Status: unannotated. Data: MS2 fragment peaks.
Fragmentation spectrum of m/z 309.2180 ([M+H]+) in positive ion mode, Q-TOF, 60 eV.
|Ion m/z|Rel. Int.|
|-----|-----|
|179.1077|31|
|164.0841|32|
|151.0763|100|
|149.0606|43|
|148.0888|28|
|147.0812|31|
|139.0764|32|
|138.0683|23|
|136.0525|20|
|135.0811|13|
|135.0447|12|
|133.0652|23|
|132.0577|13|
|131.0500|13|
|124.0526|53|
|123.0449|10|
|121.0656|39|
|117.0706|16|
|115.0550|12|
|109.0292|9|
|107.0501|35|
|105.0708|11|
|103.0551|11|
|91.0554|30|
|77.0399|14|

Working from [M+H]+: M = 309.2180 - 1.0073 = 308.2107 Da.
How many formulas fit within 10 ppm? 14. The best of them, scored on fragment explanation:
C10H28N8OS +0.1 ppm, 31%
C17H28N2O3 +2.4 ppm, 89%
C12H29ClN6O +5.1 ppm, 46%
C11H29N6O2P +5.7 ppm, 33%
C10H25FN8O2 +7.4 ppm, 33%
With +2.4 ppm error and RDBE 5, C17H28N2O3 fits the fragments better than the alternatives.
Fragment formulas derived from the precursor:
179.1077 C11H15O2+, loss of C6H14N2O
164.0841 C10H12O2+, loss of C7H17N2O
147.0812 C10H11O+, loss of C7H18N2O2
139.0764 C8H11O2+, loss of C9H18N2O
124.0526 C7H8O2+, loss of C10H21N2O
121.0656 C8H9O+, loss of C9H20N2O2
107.0501 C7H7O+, loss of C10H22N2O2
Substructures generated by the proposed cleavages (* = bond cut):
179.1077 *C(C)(C)c1ccc(OC)c(OC)c1
139.0764 *c1ccc(OC)c(OC)c1
This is N-(2-aminopentyl)-2-(3,4-dimethoxyphenyl)-2-methylpropanamide (C17H28N2O3): CCCC(N)CNC(=O)C(C)(C)c1ccc(OC)c(OC)c1
Isomers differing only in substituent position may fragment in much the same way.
